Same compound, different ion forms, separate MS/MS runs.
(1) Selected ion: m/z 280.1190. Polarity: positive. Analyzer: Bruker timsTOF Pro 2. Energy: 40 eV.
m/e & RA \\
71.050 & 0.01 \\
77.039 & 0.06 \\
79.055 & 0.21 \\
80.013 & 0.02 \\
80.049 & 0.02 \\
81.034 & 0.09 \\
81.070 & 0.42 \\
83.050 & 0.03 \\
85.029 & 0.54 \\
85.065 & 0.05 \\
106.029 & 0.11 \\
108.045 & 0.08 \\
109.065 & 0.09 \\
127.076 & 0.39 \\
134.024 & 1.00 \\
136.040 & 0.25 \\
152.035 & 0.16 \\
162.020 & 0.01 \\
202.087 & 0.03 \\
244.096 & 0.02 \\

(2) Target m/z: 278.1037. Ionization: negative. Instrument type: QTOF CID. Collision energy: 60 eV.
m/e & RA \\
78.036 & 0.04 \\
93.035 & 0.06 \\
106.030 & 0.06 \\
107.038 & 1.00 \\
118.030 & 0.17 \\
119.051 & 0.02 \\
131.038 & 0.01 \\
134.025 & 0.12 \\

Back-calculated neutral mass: 279.1117 from 280.1190 as [M+H]+, 279.1110 from 278.1037 as [M-H]-.
- Formula: C14H17NO5
- What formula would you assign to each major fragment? from the [M+H]+ precursor, 136.040 C7H6NO2+, 134.024 C7H4NO2+, 127.076 C7H11O2+, 85.029 C4H5O2+, 81.070 C6H9+
- Connectivity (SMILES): O=C(CCC1CCCO1)Nc1ccc(O)c(C(=O)O)c1
